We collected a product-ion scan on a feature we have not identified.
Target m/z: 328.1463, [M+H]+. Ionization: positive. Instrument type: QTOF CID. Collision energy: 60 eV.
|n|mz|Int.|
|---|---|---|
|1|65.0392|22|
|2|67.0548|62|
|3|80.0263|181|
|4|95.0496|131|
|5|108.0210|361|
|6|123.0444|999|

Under [M+H]+, neutral M equals 328.1463 - 1.0073 = 327.1390 Da.
The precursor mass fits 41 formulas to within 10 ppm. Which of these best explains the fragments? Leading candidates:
C20H22ClNO +0.1 ppm, 100%
C19H22NO2P +0.6 ppm, 100%
C18H18FN3O2 +2.2 ppm, 100%
C10H17N9O4 -4.1 ppm, 100%
C21H17N3O +5.7 ppm, 100%
The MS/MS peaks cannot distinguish C18H18FN3O2 from C10H17N9O4. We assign C18H18FN3O2 (+2.2 ppm error, RDBE 11).
Formulas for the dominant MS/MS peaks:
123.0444 C7H7O2+, loss of C11H12FN3
95.0496 C6H7O+, loss of C12H12FN3O
67.0548 C5H7+, loss of C13H12FN3O2
Candidate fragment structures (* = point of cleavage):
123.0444 *C(=O)c1ccoc1CC
95.0496 *c1ccoc1CC
All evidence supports C18H18FN3O2 with the connectivity CCc1occc1C(=O)N1CCN(c2cccc(F)c2C#N)CC1.
